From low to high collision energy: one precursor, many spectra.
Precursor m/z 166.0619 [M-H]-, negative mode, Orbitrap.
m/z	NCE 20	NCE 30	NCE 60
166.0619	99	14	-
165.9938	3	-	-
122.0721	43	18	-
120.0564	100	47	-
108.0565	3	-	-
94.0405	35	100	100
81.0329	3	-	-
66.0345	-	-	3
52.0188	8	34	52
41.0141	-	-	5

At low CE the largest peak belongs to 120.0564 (C6H6N3-); by high CE, 94.0405 (C4H4N3-) is largest.
Q: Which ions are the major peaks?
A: 122.0721 C6H8N3-; 120.0564 C6H6N3-; 94.0405 C4H4N3-
Q: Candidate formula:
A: C7H9N3O2
Q: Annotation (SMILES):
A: O=C(O)C1CCCc2ncnn21
